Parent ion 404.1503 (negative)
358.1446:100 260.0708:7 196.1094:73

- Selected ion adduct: [M+HCOO]-
- Formula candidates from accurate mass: C10H24Cl2FN9 (+1.5 ppm), C15H25N3O5S (+1.7 ppm), C14H30ClNO5S (-3.4 ppm), C15H28ClF2NO2S (+6.6 ppm); 68 CHNOPSFCl formulas within 10 ppm
- Elemental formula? C15H25N3O5S
- Neutral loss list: CH2O2 (formic acid from the adduct) to 358.1446
- Which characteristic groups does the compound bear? amide, sulfonamide, piperazine
- SMILES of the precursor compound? O=C(NC1CC1)C(=O)N1CCN(S(=O)(=O)CC2CCCCO2)CC1
- Instrument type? Bruker timsTOF Pro 2
- CE: 20 eV
- Collision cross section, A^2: 190.9
